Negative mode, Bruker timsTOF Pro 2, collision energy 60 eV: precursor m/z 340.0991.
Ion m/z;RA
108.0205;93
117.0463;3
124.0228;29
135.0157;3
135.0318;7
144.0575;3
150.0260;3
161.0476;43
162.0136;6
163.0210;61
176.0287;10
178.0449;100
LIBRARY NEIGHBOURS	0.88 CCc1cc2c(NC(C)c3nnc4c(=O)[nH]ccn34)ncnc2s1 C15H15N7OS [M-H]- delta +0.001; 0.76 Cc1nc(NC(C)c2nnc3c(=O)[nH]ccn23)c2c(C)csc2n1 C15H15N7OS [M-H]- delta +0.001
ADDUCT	[M-H]-
FORMULA	C15H15N7OS
GROUPS	thiophene; pyrimidine
SMILES	Cc1sc2ncnc(NC(C)c3nnc4c(=O)[nH]ccn34)c2c1C
